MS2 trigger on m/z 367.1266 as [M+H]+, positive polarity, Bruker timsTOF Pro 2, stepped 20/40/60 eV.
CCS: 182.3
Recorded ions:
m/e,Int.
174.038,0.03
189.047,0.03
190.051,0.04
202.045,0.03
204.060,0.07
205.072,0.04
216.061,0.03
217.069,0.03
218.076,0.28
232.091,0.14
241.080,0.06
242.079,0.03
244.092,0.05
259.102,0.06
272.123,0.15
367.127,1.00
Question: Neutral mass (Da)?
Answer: 366.1184
Question: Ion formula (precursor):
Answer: C16H23N4O2S2+
Question: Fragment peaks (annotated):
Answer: 272.123 C15H18N3S+; 259.102 C13H15N4S+; 232.091 C12H14N3S+; 218.076 C11H12N3S+; 204.060 C10H10N3S+
Question: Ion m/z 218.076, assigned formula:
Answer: C11H12N3S+
Question: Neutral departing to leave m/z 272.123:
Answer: CH5NO2S
Question: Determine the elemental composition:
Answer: C16H22N4O2S2
Question: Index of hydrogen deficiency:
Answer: 8
Question: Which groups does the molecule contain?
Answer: aniline nitrogen; sulfonamide; piperidine; thiophene; pyrimidine
Question: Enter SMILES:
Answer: CS(=O)(=O)NC1CCN(c2ncnc3sc4c(c23)CCCC4)CC1
